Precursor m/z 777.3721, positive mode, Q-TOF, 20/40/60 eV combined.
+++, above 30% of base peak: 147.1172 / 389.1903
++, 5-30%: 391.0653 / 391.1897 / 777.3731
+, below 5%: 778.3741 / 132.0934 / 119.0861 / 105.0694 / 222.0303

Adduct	[2M+H]+
Formula	C21H28N2O3S
Fragments	147.1172 C11H15+
Groups	amide, sulfone, secondary amine, benzene ring
Smiles	Cc1ccc(S(C)(=O)=O)cc1NC(=O)CNCc1ccc(C(C)(C)C)cc1
